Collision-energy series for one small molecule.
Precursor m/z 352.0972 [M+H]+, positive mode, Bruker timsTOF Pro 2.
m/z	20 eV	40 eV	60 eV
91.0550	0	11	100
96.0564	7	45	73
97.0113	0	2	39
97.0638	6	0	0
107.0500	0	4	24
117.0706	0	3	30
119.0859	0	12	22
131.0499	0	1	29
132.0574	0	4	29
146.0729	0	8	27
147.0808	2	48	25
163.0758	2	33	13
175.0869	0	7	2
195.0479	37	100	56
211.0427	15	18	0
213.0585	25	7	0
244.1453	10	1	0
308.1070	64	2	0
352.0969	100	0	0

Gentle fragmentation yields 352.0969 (C15H18N3O5S+) as the main ion, while stronger fragmentation makes 91.0550 (C7H7+) the main ion.
FRAGMENTS: 308.1070 C14H18N3O3S+, 213.0585 C10H13O3S+, 211.0427 C10H11O3S+, 195.0479 C10H11O2S+, 147.0808 C10H11O+, 131.0499 C9H7O+, 119.0859 C9H11+, 117.0706 C9H9+
FORMULA: C15H17N3O5S
SMILES: Cn1ncc(NS(=O)(=O)c2ccc3c(c2)CC(C)(C)O3)c1C(=O)O
